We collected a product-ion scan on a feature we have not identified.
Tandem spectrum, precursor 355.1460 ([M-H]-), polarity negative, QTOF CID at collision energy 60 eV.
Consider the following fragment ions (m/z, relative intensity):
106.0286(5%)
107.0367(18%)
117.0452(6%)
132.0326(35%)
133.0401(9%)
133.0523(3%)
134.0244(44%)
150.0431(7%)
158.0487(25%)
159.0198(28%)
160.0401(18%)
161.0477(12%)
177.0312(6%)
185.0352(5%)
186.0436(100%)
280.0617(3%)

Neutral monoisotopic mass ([M-H]-): 355.1460 + 1.0073 = 356.1533 Da
Accurate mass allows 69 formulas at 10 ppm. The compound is C20H21FN2O3 (-1.0 ppm, 11 rings plus double bonds).
Consistent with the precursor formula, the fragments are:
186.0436 C10H6N2O2-, loss of C10H14FO
159.0198 C8H3N2O2-, loss of C12H17FO
158.0487 C9H6N2O-, loss of C11H14FO2
134.0244 C7H4NO2-, loss of C13H16FNO
132.0326 C7H4N2O-, loss of C13H16FO2
For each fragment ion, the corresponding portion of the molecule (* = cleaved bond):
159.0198 *C(=O)Nc1ccc(*)cc1C(N)=O
134.0244 *Oc1ccc(*)c(C(N)=O)c1
132.0326 *Nc1ccc(*)cc1C(N)=O
Structure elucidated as CCOc1ccc(NC(=O)C2CCC2c2ccc(F)cc2)c(C(N)=O)c1; its formula is C20H21FN2O3.
Similar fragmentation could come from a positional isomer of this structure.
